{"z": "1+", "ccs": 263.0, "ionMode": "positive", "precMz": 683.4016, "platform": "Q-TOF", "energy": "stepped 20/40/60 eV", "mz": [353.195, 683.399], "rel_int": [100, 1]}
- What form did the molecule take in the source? [2M+Na]+
- Monoisotopic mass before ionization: 330.2056
- Provide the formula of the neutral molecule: C18H26N4O2
